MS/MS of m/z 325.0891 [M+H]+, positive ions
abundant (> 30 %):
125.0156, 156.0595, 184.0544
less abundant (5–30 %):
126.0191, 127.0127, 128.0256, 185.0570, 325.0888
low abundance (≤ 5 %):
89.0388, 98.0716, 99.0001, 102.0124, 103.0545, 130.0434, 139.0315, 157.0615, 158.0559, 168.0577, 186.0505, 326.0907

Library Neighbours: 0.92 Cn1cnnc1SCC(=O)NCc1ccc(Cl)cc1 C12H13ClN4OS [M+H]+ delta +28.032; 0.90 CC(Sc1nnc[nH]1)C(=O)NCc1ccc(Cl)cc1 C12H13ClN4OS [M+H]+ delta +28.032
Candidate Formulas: C14H17ClN4OS (+2.0 ppm), C16H14F2O5 (+2.8 ppm), C13H21ClO5S (+6.2 ppm), C15H15F2N2O2P (-6.5 ppm); 80 CHNOPSFCl formulas within 10 ppm
Formula: C14H17ClN4OS
Rdbe: 8
Smiles: c1cc(CNC(=O)C(C)Sc2nncn2CC)ccc1Cl
Instrument: Bruker timsTOF Pro 2
Collision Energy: stepped 20/40/60 eV
Ccs: 177.1
